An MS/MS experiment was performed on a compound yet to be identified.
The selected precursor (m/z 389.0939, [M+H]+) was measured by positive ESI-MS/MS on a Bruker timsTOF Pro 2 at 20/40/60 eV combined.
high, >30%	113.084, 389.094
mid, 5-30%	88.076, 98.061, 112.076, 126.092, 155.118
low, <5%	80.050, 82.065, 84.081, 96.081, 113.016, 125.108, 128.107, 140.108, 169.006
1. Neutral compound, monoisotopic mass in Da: 388.0860
2. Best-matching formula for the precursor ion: C16H22ClN2O5S+
3. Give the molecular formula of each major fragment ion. 113.084 C6H11NO+; 112.076 C6H10NO+; 98.061 C5H8NO+
4. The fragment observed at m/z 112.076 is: C6H10NO+
5. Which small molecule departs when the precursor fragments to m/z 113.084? C10H11ClNO4S
6. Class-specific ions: 84.081 = tetrahydropyridinium (piperidine type)
7. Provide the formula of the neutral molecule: C16H21ClN2O5S
8. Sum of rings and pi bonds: 7
9. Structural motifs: carboxylic acid, tertiary amine, sulfonamide, benzene ring, piperidine, morpholine, aryl chloride
10. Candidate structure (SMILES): Cc1c(C(=O)O)cc(Cl)cc1S(=O)(=O)N1CCC2OCCN(C)C2C1
